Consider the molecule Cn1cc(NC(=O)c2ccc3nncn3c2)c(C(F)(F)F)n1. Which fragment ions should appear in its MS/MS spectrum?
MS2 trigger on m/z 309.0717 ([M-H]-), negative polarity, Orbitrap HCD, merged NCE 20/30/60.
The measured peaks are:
(50.003,10);(91.030,11);(118.041,32) C6H4N3-;(143.036,3) C7H3N4-;(164.044,5) C5H5F3N3-;(174.999,28);(190.023,35);(221.038,5);(271.054,16) C12H5F2N6-;(290.053,8);(291.061,10) C12H6F3N6-;(309.072,100) C12H8F3N6O-
